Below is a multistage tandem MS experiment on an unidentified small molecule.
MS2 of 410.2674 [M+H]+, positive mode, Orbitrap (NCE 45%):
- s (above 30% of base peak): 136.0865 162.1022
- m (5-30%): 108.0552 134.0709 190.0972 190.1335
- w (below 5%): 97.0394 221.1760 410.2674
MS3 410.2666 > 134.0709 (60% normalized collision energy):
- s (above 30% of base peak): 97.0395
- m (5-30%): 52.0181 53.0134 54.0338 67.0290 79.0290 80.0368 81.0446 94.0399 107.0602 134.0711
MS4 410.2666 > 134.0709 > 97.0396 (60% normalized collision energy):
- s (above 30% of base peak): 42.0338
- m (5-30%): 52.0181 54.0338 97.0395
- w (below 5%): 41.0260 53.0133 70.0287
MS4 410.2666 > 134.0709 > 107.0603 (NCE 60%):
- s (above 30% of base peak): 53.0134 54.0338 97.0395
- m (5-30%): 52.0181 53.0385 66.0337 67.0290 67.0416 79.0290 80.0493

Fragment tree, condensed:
C22H32N7O+ -(C15H24N4O)-> C7H8N3+ -(CHN)-> C6H7N2+
1. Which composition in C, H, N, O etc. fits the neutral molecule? C22H31N7O
2. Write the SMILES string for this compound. Cc1cc(N2CCC(N(C)C(=O)C3CCCN(c4ncccn4)C3)CC2)nc(C)n1
